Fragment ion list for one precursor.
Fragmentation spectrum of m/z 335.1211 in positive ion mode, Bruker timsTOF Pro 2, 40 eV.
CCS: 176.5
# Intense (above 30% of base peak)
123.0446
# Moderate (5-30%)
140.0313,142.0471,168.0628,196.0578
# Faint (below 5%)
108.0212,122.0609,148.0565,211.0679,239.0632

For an [M+H]+ ion, the uncharged species has mass 335.1211 - 1.0073 = 334.1138 Da.
Accurate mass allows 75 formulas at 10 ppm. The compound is C17H16F2N2O3 (+2.8 ppm, 10 rings plus double bonds).
Assign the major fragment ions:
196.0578 C10H8F2NO+, loss of C7H9NO2
168.0628 C9H8F2N+, loss of C8H9NO3
142.0471 C7H6F2N+, loss of C10H11NO3
140.0313 C7H4F2N+, loss of C10H13NO3
123.0446 C7H7O2+, loss of C10H10F2N2O
The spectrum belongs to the C17H16F2N2O3 compound CCc1ccc(C(=O)NC2CCN(c3c(F)cccc3F)C2=O)o1.
Note: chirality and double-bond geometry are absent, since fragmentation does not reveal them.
